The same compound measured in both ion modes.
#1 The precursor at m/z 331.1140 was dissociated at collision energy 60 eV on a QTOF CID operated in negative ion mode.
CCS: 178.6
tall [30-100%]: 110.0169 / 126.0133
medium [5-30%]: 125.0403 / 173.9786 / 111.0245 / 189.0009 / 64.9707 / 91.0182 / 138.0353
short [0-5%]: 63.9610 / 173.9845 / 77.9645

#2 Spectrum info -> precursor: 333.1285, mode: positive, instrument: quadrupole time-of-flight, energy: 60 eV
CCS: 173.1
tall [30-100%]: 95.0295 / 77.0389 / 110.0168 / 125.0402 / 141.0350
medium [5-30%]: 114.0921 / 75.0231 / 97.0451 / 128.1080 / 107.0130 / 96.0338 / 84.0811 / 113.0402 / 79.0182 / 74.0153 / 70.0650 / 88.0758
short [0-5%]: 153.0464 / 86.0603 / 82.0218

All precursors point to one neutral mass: 332.1213 from 331.1140 as [M-H]-, 332.1212 from 333.1285 as [M+H]+.
1. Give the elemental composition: C14H21FN2O4S
2. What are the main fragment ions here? from the [M+H]+ precursor, 125.0402 C7H6FO+; 114.0921 C6H12NO+; 110.0168 C6H3FO+; 95.0295 C6H4F+; 77.0389 C6H5+
3. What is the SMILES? COc1ccc(S(=O)(=O)NCC(C)N2CCOCC2)cc1F
